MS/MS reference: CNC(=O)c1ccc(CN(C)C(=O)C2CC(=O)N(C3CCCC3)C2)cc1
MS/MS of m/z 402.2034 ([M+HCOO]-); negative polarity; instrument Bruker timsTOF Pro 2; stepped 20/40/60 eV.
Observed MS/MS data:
above 30% of base peak | 356.197 [C20H26N3O3-]
5-30% | 112.040 [C5H6NO2-] 368.199
below 5% | 357.205 [C20H27N3O3-] 209.128 [C11H17N2O2-]
CCS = 278.7
